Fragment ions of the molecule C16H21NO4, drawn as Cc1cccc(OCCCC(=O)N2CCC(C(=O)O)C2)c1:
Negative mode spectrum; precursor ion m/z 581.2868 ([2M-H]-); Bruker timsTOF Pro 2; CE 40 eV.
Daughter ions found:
strong (>30%): 290.140 [C16H20NO4-]
medium (5-30%): 107.050 [C7H7O-] 114.056 [C5H8NO2-] 182.084 [C9H12NO3-]
CCS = 241.7
